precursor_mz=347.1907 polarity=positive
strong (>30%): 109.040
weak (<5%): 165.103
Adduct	[M+H]+
Neutral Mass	346.1827
Formula	C18H26N4OS
Rdbe	8
Smiles	C1CN(C(=O)c2cn(C(C)(C)C)nc2C)CCC1c1ncc(C)s1
Instrument	Bruker timsTOF Pro 2
Collision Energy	40 eV
Ccs	189.6
